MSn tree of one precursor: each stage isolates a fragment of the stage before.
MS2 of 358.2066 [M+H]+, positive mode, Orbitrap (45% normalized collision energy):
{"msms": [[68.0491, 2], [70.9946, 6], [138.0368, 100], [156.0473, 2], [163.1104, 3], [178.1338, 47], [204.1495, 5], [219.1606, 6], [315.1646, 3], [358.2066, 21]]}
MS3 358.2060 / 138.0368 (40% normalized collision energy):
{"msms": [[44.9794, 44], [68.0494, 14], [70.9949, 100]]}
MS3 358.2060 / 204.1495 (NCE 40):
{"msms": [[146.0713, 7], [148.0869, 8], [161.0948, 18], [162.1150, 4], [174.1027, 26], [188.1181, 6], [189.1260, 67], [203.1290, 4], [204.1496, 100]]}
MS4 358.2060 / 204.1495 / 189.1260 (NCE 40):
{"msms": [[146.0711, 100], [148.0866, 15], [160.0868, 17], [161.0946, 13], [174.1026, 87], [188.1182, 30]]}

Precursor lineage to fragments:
C19H28N5S+, minus C12H20N4 gives C7H8NS+
C19H28N5S+, minus C7H10N2S gives C12H18N3+, minus CH3 gives C11H15N3+
Give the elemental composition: C19H27N5S. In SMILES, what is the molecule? CC(C)(C)c1cc(N2CCN(Cc3csc(C4CC4)n3)CC2)ncn1.
